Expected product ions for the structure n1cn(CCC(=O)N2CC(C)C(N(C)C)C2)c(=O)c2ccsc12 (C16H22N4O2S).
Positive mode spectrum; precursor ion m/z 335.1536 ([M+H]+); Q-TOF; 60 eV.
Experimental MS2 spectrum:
70.064 175 C4H8N+; 82.065 337 C5H8N+; 83.074 56 C5H9N+; 84.081 999 C5H10N+
85.077 58 C4H9N2+; 86.084 208 C4H10N2+; 87.092 208 C4H11N2+; 96.046 108 C5H6NO+
112.114 85 C7H14N+; 126.003 161; 138.092 223 C8H12NO+; 138.096 135
141.102 149 C7H13N2O+; 153.009 315; 153.013 941 C6H5N2OS+
